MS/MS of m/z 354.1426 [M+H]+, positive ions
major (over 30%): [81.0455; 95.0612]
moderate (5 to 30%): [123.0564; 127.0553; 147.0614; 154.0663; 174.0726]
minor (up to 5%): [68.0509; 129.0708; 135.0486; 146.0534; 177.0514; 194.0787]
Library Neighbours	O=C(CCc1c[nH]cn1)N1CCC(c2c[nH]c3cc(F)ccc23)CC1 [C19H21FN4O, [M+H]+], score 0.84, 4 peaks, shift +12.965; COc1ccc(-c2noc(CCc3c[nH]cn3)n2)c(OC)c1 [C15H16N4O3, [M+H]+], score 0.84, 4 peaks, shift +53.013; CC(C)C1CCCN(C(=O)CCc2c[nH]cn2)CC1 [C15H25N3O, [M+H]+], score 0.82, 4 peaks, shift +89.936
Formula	C17H18F3N3O2
Smiles	c1ccc(C2CC(O)CN2C(=O)CCc2c[nH]cn2)c(C(F)(F)F)c1
Instrument	Bruker timsTOF Pro 2
Collision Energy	60 eV
Ccs	178.7
